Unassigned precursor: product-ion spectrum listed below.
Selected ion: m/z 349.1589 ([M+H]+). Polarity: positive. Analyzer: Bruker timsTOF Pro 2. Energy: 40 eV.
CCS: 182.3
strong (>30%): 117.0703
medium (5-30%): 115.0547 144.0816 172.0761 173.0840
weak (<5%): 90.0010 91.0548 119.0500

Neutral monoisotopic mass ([M+H]+): 349.1589 - 1.0073 = 348.1516 Da
Taking C18H24N2O3S from the 67 candidates at 10 ppm (+2.5 ppm error, RDBE 8).
Main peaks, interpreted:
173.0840 C11H11NO+, loss of C7H14NO2S
172.0761 C11H10NO+, loss of C7H15NO2S
144.0816 C10H10N+, loss of C8H15NO3S
91.0548 C7H7+, loss of C11H18N2O3S
Candidate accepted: CCC(CC)NC(=O)CS(=O)Cc1coc(-c2ccc(C)cc2)n1, C18H24N2O3S.
